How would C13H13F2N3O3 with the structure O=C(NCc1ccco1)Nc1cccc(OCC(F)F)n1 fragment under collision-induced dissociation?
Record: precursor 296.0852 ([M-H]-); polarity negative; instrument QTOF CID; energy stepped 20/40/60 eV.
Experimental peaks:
92.0132 246
133.0407 999
173.0528 664
